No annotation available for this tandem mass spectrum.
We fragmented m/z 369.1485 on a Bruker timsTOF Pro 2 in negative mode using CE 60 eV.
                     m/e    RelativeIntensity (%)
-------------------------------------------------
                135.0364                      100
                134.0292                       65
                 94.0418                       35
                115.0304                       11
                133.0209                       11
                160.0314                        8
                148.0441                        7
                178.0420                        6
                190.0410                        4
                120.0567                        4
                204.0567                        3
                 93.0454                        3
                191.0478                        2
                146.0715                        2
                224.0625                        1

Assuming [M-H]-, subtracting the adduct gives 369.1485 + 1.0073 = 370.1558 Da for the neutral.
Taking C18H19FN6O2 from the 86 candidates at 10 ppm (+1.1 ppm error, RDBE 12).
Interpretation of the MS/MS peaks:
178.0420 C8H5FN3O-, loss of C10H13N3O
160.0314 C8H3FN3-, loss of C10H15N3O2
135.0364 C7H4FN2-, loss of C11H14N4O2
134.0292 C7H3FN2-, loss of C11H15N4O2
133.0209 C7H2FN2-, loss of C11H16N4O2
120.0567 C6H6N3-, loss of C12H12FN3O2
115.0304 C7H3N2-, loss of C11H15FN4O2
Fragment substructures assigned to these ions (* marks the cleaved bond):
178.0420 *NC(=O)c1cc(F)cc2[nH]cnc12
135.0364 *c1cc(F)cc2[nH]cnc12
134.0292 *c1cc(F)cc2[nH]cnc12
133.0209 *c1cc(F)cc2[nH]cnc12
Compound: 6-fluoro-N-{[(2S,4S)-4-methoxy-1-(pyrimidin-4-yl)pyrrolidin-2-yl]methyl}-1H-1,3-benzodiazole-4-carboxamide. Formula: C18H19FN6O2. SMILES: COC1CC(CNC(=O)c2cc(F)cc3[nH]cnc23)N(c2ccncn2)C1.
Stereo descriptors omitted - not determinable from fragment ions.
